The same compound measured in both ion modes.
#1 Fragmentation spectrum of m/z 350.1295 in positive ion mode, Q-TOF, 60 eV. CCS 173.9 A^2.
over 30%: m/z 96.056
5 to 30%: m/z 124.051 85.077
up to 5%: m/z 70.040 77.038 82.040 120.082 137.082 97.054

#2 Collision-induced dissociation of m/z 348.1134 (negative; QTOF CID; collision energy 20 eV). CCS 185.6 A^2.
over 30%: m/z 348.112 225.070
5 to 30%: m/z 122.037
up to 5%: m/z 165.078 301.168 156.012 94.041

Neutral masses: 349.1222 from 350.1295 as [M+H]+, 349.1207 from 348.1134 as [M-H]-.
Molecular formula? C15H19N5O3S. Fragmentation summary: from the [M+H]+ precursor, 124.051 C5H6N3O+, 96.056 C4H6N3+, 85.077 C4H9N2+. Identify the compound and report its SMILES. O=C(CCc1nnc[nH]1)N1CCN(S(=O)(=O)c2ccccc2)CC1.
